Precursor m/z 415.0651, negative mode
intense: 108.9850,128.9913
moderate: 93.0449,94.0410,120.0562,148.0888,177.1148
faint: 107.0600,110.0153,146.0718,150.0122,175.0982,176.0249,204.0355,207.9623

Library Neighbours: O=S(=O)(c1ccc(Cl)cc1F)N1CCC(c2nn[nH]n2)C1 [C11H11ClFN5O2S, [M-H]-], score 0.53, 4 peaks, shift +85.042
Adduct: [M+HCOO]-
Candidate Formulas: C12H19FN2O6S2 (+0.1 ppm), C15H16ClFN4O2S (+0.7 ppm), C21H8F2N4O (+0.8 ppm), C16H19O6PS (+7.8 ppm); 169 CHNOPSFCl formulas within 10 ppm
Formula: C15H16ClFN4O2S
Groups: sulfonamide, benzene ring, piperidine, aryl fluoride, aryl chloride
Smiles: O=S(=O)(c1ccc(Cl)cc1F)N1CCC(Nc2cccnn2)CC1
Instrument: Bruker timsTOF Pro 2
Collision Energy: 60 eV
Ccs: 188.6
